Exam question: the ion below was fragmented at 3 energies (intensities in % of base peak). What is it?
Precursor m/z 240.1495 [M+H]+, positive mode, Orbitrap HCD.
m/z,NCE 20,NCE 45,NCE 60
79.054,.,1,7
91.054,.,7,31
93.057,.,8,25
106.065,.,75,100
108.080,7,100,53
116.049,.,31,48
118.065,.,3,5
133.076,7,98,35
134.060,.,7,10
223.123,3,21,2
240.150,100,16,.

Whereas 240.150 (C15H18N3+) is the most intense fragment under gentle conditions, 106.065 (C7H8N+) prevails under harsh ones.
formula: C15H17N3
class: Benzenoids > Benzene and substituted derivatives > Toluenes
name: 1,3-Di-o-tolylguanidine
smiles: Cc1ccccc1N=C(N)Nc1ccccc1C
